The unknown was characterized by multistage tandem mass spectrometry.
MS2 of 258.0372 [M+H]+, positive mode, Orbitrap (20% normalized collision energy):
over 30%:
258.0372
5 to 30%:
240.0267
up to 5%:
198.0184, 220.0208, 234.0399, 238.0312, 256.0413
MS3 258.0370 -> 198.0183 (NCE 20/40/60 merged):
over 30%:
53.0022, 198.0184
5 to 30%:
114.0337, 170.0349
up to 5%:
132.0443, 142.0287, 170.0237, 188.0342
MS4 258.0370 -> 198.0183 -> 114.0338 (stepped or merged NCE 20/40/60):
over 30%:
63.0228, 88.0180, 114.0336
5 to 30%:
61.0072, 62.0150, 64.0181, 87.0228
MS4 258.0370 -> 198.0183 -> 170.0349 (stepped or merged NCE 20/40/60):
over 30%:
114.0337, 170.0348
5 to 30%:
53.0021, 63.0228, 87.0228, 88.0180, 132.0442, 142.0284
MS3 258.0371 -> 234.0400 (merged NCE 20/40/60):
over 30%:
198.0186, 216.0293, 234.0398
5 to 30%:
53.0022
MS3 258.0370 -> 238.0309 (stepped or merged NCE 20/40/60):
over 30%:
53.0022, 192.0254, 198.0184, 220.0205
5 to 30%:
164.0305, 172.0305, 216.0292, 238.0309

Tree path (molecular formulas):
C11H7F3NO3+ -(F3H3)-> C11H4NO3+ -(C3O3)-> C8H4N+
C11H7F3NO3+ -(FH)-> C11H6F2NO3+
Question: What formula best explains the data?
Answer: C11H6F3NO3
Question: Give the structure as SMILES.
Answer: O=C(O)c1c[nH]c2c(C(F)(F)F)cccc2c1=O
